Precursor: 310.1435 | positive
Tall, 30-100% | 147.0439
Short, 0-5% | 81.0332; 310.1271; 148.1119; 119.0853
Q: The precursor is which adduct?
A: [M+H]+
Q: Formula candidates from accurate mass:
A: C19H19NO3 (-0.9 ppm), C11H23N3O5S (+1.2 ppm), C14H20ClN5O (+1.9 ppm), C12H19N7OS (-3.1 ppm), C12H16FN7O2 (+4.1 ppm); 18 CHNOPSFCl formulas within 5 ppm
Q: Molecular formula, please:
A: C19H19NO3
Q: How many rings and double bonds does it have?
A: 11
Q: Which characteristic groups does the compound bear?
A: amide, benzene ring, furan
Q: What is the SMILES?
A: CCC(C(=O)NCc1ccc(-c2ccoc2)o1)c1ccccc1
Q: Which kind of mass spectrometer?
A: Orbitrap ID-X
Q: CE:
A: NCE 15%
